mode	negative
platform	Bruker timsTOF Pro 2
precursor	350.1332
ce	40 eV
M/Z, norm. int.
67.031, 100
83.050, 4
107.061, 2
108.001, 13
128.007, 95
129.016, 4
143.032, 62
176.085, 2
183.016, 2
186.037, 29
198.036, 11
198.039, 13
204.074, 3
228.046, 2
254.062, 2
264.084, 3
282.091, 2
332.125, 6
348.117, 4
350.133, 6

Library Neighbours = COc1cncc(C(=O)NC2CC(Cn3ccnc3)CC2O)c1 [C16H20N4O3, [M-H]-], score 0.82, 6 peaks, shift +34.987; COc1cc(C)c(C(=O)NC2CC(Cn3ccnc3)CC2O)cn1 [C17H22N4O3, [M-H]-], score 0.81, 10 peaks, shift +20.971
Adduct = [M-H]-
Neutral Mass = 351.1394
Formula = C17H19F2N3O3
Fragments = 332.125 C17H16F2N3O2-; 198.039 C9H6F2NO2-; 186.037 C8H6F2NO2-; 143.032 C7H5F2O-; 129.016 C6H3F2O-; 83.050 C5H7O-
Rdbe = 9
Smiles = COc1cc(C(=O)NC2CC(Cn3ccnc3)CC2O)cc(F)c1F
